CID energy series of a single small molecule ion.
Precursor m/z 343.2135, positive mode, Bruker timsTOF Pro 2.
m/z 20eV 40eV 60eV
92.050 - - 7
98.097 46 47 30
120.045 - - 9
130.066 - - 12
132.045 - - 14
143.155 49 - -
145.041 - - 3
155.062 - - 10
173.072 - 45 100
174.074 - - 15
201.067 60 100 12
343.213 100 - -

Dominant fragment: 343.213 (C19H27N4O2+) at low energy, 173.072 (C10H9N2O+) at high energy.
Adduct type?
[M+H]+
Which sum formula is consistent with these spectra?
C19H26N4O2
Which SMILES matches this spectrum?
N1(C(=O)CCc2nc3ccccc3c(=O)[nH]2)CCC(CN(C)C)CC1
